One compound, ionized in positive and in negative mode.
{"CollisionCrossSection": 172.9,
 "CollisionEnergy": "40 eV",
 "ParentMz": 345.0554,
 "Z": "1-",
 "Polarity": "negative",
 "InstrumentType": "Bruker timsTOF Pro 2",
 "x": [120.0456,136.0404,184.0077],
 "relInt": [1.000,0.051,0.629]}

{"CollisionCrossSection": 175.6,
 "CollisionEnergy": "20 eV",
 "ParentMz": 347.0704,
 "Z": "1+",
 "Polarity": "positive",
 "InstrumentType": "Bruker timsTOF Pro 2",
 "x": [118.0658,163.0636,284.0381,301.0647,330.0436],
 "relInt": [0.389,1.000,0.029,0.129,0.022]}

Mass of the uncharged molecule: 346.0627 from 345.0554 as [M-H]-; 346.0631 from 347.0704 as [M+H]+.
1. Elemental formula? C16H14N2O5S
2. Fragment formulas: from the [M+H]+ precursor, 301.0647 C15H13N2O3S+, 163.0636 C9H9NO2+, 118.0658 C8H8N+
3. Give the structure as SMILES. NC(=O)c1cccc(S(=O)(=O)N2c3ccccc3CC2C(=O)O)c1
